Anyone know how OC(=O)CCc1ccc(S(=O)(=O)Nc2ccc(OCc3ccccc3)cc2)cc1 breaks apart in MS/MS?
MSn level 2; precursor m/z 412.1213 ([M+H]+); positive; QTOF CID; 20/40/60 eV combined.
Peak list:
80.049 5 C5H6N+
91.054 100 C7H7+
93.058 19 C6H7N+
107.048 9 C7H7O+
108.045 61 C6H6NO+
119.085 12
121.054 11
153.071 7
198.091 29 C13H12NO+
199.099 84
334.076 14
412.121 26 C22H22NO5S+
CCS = 203.6
